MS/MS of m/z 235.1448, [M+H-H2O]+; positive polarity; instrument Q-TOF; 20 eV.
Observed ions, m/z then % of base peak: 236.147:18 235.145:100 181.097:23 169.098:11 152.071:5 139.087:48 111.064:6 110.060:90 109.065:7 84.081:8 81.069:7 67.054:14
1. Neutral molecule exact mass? 252.1474
2. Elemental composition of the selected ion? C13H19N2O2+
3. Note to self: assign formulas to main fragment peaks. 181.097 C9H13N2O2+, 169.098 C8H13N2O2+, 139.087 C7H11N2O+, 110.060 C6H8NO+, 109.065 C7H9O+, 84.081 C5H10N+, 81.069 C6H9+, 67.054 C5H7+
4. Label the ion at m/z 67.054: C5H7+
5. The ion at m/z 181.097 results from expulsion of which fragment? C4H6
6. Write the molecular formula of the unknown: C13H20N2O3
7. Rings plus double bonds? 5
8. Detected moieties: carboxylic acid, urea, pyrrolidine
9. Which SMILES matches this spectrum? O=C(O)C(CNC(=O)N1CC2CC1C2)C1CCC1
